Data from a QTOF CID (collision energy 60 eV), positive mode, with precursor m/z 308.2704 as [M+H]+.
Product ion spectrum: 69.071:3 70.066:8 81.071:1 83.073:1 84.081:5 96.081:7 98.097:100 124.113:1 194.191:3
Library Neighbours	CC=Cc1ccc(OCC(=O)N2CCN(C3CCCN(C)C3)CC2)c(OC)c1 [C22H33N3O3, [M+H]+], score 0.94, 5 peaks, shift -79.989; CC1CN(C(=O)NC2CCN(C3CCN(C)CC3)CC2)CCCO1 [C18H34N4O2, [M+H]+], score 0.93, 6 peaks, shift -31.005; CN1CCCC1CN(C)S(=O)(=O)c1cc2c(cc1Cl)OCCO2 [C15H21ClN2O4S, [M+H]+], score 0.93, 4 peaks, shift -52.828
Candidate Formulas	C15H34FN3O2 (-1.2 ppm), C18H33N3O (+2.5 ppm), C11H30FN9 (+7.5 ppm)
Formula	C18H33N3O
Diagnostic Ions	84.081 = tetrahydropyridinium (piperidine type), 70.066 = pyrrolinium (proline/pyrrolidine immonium)
Smiles	NC(=O)C1CCCN1C1CCN(CC2CCCCCC2)CC1
Name	1-[1-(cycloheptylmethyl)piperidin-4-yl]pyrrolidine-2-carboxamide
